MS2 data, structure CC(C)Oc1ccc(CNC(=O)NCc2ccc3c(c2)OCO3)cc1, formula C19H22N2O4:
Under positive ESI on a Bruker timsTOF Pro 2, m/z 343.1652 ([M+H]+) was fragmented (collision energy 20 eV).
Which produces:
peaks <- data.frame(x = c(107.050, 149.097, 135.045, 207.077, 343.166, 85.040),
  y = c(999, 878, 288, 168, 62, 23),
  annotation = c("C7H7O+", "C10H13O+", "C8H7O2+", "C10H11N2O3+", "C19H23N2O4+", "C3H5N2O+"))
Collision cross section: 186.5
